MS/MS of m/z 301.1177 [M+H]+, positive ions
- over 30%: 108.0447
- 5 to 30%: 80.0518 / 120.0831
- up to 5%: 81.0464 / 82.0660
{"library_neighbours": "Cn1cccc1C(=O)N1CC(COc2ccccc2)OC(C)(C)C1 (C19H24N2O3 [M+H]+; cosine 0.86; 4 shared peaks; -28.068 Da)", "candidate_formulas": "C10H17N6O3P (+1.5 ppm), C16H16N2O4 (-1.9 ppm), C12H23F2O2PS (-6.7 ppm), C12H20N4OS2 (+8.6 ppm); 43 CHNOPSFCl formulas within 10 ppm", "formula": "C16H16N2O4", "fragments": "108.0447 C6H6NO+", "smiles": "Cn1ccc(C(=O)N2CCOc3ccccc3C2C(=O)O)c1", "instrument": "Bruker timsTOF Pro 2", "collision_energy": "60 eV", "ccs": "165.4"}
